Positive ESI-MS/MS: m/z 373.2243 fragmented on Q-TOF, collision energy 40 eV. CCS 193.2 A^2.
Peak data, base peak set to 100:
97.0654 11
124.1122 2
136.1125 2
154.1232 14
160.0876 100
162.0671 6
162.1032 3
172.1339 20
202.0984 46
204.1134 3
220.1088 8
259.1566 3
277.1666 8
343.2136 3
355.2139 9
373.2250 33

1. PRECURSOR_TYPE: [M+H]+
2. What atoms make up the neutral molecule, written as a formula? C20H28N4O3
3. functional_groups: amide; morpholine; pyrazole; pyrimidine
4. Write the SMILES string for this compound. Cc1nc2ccnn2c(C)c1CCC(=O)N1CC(C)OC2(CCOCC2)C1
